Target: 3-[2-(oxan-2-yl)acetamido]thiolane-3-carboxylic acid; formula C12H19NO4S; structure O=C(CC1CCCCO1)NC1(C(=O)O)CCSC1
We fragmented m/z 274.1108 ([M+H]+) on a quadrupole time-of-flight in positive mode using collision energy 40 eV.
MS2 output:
'85.0659' '100', '131.0170' '31', '102.0386' '30', '85.0117' '18', '87.0271' '12', '148.0432' '10', '81.0706' '3', '67.0550' '3'
Collision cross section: 159.4
